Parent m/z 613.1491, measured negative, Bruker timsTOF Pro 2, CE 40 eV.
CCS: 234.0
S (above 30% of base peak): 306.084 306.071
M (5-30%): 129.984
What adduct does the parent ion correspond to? [2M-H]-. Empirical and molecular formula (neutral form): C14H14FN3O2S.
